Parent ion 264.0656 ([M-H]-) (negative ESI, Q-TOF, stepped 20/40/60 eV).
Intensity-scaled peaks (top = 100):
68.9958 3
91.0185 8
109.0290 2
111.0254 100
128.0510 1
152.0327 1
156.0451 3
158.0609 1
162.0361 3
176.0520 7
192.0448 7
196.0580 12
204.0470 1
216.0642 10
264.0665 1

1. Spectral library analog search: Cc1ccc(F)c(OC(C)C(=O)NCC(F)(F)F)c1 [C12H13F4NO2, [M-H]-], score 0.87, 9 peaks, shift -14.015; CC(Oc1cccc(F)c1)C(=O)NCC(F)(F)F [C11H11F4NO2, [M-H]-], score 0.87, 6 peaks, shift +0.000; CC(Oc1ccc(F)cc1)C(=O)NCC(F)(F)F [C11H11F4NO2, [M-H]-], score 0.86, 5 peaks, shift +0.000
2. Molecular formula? C11H11F4NO2
3. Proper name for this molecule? 2-(2-fluorophenoxy)-N-(2,2,2-trifluoroethyl)propanamide
4. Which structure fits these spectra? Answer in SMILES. CC(Oc1ccccc1F)C(=O)NCC(F)(F)F
